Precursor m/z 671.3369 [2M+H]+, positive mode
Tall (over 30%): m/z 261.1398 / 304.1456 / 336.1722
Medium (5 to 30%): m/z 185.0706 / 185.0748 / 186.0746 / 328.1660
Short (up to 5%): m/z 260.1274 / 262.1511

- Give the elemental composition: C20H21N3O2
- Major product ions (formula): 336.1722 C20H22N3O2+, 304.1456 C19H18N3O+, 185.0706 C11H9N2O+
- Structure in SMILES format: COCc1cccc(CNC(=O)c2ccc(-n3nccc3C)cc2)c1
- MS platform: Bruker timsTOF Pro 2
- Collision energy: stepped 20/40/60 eV
- CCS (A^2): 247.5
